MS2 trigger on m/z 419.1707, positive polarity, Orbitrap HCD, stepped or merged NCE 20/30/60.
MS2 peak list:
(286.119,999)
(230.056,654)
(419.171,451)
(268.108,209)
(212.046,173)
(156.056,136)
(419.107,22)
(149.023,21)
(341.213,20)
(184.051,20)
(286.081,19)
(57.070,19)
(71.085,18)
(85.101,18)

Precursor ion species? [M+H]+
Formula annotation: C23H22N4O4
What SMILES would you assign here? CC(C)Cn1c(=O)c2cc(C(=O)Nc3ccc4c(c3)OCCO4)nn2c2ccccc21
What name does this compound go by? N-(2,3-DIHYDRO-1,4-BENZODIOXIN-6-YL)-5-(2-METHYLPROPYL)-4-OXO-4H,5H-PYRAZOLO[1,5-A]QUINOXALINE-2-CARBOXAMIDE
